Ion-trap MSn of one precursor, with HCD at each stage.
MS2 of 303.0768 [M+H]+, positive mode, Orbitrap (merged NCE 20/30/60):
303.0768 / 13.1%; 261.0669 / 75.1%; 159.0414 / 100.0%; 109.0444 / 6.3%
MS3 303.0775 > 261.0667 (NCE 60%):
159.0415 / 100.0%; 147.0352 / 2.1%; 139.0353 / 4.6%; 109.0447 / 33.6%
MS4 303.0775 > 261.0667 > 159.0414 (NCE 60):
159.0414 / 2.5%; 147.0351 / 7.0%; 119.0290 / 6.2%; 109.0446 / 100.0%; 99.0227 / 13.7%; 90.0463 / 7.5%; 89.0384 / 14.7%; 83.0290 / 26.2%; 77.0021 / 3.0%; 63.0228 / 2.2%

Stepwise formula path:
C13H14F3N2OS+ -(C2H2O)-> C11H12F3N2S+ -(C3H6N2S)-> C8H6F3+
Q: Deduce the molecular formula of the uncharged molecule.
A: C13H13F3N2OS
Q: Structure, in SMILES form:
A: CC(=O)N1CCN=C1SCc1cccc(C(F)(F)F)c1
